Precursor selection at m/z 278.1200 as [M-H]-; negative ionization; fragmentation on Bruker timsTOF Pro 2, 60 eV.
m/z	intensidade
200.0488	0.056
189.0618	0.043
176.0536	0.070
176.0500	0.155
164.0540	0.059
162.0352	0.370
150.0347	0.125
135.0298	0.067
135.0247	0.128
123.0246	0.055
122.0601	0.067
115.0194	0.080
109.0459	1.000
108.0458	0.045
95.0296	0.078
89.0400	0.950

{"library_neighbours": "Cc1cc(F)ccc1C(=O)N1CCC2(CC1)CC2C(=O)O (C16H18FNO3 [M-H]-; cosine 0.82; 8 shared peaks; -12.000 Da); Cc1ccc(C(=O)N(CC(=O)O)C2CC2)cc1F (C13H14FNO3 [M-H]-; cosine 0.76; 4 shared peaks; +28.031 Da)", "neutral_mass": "279.1271", "formula": "C15H18FNO3", "name": "1-(4-fluoro-2-methylbenzoyl)-3-methylpiperidine-2-carboxylic acid", "smiles": "Cc1cc(F)ccc1C(=O)N1CCCC(C)C1C(=O)O"}
